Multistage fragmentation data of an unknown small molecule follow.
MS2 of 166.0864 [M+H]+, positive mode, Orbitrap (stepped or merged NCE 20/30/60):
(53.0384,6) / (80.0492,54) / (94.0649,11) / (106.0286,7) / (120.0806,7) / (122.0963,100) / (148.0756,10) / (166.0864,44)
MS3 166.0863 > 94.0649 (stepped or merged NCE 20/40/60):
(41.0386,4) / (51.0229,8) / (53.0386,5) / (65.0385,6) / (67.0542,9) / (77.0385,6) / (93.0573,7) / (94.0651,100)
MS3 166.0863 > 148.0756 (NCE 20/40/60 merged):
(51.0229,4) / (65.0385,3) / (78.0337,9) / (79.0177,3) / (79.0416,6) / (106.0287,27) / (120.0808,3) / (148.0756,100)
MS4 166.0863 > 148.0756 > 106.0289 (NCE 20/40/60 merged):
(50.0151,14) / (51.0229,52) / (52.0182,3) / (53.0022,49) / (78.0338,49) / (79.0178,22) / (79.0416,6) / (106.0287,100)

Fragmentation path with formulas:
C9H12NO2+ -(C3H4O2)-> C6H8N+
C9H12NO2+ -(H2O)-> C9H10NO+ -(C3H6)-> C6H4NO+
formula: C9H11NO2
smiles: O=C(O)c1cc2n(c1)CCCC2
